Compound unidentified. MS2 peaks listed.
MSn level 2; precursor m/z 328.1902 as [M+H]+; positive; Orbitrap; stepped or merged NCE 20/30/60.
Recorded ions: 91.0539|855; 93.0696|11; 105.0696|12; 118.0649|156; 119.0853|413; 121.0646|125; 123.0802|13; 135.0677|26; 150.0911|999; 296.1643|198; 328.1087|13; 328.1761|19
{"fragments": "296.1643 C19H22NO2+, 150.0911 C9H12NO+, 119.0853 C9H11+, 118.0649 C8H8N+, 91.0539 C7H7+", "formula": "C20H25NO3", "rdbe": "9", "groups": "amide, methoxy, benzene ring", "smiles": "CCC(C(=O)NCC(OC)c1ccccc1OC)c1ccccc1"}
